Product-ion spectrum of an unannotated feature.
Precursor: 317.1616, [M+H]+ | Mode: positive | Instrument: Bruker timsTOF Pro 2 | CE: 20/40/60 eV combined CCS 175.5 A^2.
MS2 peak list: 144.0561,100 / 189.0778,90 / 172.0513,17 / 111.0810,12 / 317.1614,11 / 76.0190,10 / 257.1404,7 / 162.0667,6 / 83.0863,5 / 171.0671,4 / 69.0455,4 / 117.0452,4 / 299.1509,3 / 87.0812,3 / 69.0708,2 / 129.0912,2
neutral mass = 316.1535
precursor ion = C16H21N4O3+
fragments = 257.1404 C14H17N4O+; 189.0778 C9H9N4O+; 172.0513 C9H6N3O+; 171.0671 C9H7N4+; 144.0561 C8H6N3+; 111.0810 C7H11O+; 83.0863 C6H11+; 76.0190 C5H2N+
neutral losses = C2H4O2 (acetic acid) to 257.1404
formula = C16H20N4O3
rdbe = 9
groups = carboxylic acid; amide; pyridine; pyrazole
smiles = CC(C)C(C)(CC(=O)O)NC(=O)c1cc(-n2cccn2)ccn1
